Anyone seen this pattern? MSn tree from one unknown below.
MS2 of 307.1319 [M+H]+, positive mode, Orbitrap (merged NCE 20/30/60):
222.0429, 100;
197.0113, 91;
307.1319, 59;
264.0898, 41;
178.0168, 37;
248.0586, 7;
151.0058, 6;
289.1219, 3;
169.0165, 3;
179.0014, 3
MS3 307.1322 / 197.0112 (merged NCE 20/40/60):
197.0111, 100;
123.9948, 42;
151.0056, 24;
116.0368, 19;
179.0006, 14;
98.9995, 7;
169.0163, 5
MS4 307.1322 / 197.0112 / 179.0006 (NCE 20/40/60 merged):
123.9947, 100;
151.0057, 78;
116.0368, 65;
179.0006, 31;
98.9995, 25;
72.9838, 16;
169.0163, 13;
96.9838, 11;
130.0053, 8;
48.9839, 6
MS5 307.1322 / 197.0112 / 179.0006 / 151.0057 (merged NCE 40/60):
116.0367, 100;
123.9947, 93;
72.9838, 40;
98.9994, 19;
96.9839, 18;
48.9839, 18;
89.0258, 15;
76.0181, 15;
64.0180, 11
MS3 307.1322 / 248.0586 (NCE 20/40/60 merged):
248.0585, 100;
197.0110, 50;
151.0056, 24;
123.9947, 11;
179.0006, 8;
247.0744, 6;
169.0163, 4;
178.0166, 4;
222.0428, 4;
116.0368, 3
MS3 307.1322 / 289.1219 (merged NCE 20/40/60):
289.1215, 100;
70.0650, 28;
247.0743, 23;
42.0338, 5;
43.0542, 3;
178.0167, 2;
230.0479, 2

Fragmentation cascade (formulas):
C15H20ClN4O+, minus C3H9N gives C12H11ClN3O+
C15H20ClN4O+, minus H2O gives C15H18ClN4+
Q: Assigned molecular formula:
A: C15H19ClN4O
Q: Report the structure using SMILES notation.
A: CCCN1CCN(C(=O)c2cn3cc(Cl)ccc3n2)CC1
Q: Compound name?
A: 1-{6-CHLOROIMIDAZO[1,2-A]PYRIDINE-2-CARBONYL}-4-PROPYLPIPERAZINE
